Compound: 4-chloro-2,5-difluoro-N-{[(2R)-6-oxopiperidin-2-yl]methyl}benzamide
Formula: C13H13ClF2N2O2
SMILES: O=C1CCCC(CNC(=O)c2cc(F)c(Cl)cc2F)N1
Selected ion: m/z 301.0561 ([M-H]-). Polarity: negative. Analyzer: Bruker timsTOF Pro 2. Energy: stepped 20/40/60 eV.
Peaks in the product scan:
301.0547:67 <C13H12ClF2N2O2->; 153.0670:283 <C7H9N2O2->; 146.9818:1000 <C6H2ClF2->; 126.9759:898 <C6HClF->; 111.0048:23 <C6HF2->
Ion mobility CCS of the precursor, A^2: 167.9
